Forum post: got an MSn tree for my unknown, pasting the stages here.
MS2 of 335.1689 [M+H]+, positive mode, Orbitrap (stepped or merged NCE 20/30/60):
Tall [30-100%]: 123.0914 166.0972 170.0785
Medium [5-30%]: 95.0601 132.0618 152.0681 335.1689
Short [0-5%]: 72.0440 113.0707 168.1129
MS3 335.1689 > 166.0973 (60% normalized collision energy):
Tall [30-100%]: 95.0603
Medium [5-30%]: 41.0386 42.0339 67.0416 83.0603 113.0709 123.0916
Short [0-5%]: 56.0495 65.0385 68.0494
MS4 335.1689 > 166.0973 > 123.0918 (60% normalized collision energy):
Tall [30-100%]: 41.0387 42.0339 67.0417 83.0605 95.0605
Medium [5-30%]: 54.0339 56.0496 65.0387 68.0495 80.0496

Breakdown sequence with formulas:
C14H22F3N4O2+ -(C6H10F3NO)-> C8H12N3O+ -(CHNO)-> C7H11N2+
Composition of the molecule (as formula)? C14H21F3N4O2. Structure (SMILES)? Cc1cc(CC(C)NC(=O)N2CCC(O)(C(F)(F)F)CC2)n[nH]1.
